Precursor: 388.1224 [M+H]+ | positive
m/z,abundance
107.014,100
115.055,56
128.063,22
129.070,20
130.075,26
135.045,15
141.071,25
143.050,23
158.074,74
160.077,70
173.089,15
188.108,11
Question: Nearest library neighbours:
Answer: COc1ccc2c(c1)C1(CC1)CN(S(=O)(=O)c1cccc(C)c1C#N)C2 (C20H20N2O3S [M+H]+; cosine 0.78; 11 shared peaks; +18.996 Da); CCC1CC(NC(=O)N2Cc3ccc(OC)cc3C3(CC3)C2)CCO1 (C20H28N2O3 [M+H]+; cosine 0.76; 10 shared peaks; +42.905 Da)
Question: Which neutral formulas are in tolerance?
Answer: C20H21NO5S (+2.8 ppm), C26H14FN3 (-5.3 ppm), C16H23FN3O3PS (-7.9 ppm), C14H26FNO6S2 (-8.9 ppm); 130 CHNOPSFCl formulas within 10 ppm
Question: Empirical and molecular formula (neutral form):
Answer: C20H21NO5S
Question: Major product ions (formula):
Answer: 160.077 C10H10NO+, 158.074 C11H10O+, 141.071 C11H9+, 115.055 C9H7+, 107.014 C6H3O2+
Question: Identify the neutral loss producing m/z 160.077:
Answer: C10H12O4S
Question: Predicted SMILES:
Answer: COc1ccc2c(c1)C1(CC1)CN(S(=O)(=O)c1cccc3c1OCCO3)C2
Question: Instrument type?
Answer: Bruker timsTOF Pro 2
Question: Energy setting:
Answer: 60 eV
Question: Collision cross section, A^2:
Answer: 184.3
